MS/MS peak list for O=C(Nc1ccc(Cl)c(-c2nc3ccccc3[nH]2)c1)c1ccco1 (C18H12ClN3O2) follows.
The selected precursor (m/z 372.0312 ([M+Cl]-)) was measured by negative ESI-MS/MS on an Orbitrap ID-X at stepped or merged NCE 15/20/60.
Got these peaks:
DOMINANT at m/z 268.028 336.055.
INTERMEDIATE at m/z 67.018 232.051.
MINOR at m/z 225.022 372.031.
